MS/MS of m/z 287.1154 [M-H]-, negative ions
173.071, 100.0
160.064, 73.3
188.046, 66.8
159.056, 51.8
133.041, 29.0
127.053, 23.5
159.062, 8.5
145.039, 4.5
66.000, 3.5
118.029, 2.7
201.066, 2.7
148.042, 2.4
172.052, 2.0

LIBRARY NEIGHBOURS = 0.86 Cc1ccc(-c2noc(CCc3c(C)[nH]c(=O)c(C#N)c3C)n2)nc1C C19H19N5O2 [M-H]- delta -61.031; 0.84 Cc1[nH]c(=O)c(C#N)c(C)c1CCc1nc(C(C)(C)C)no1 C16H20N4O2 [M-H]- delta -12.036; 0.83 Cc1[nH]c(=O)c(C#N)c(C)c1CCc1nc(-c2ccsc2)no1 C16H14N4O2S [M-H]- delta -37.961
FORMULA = C14H16N4O3
PRECURSOR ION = C14H15N4O3-
SMILES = COCc1noc(CCc2c(C)[nH]c(=O)c(C#N)c2C)n1
INSTRUMENT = Bruker timsTOF Pro 2
COLLISION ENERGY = 40 eV
CCS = 175.0
